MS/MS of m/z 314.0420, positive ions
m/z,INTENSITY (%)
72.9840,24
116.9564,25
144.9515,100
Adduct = [M+H]+
Neutral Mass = 313.0340
Formula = C14H13ClFNO2S
Fragments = 144.9515 C5H2ClOS+; 116.9564 C4H2ClS+
Smiles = CC(COc1cccc(F)c1)NC(=O)c1ccc(Cl)s1
Instrument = Bruker timsTOF Pro 2
Collision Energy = 60 eV
Ccs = 170.4
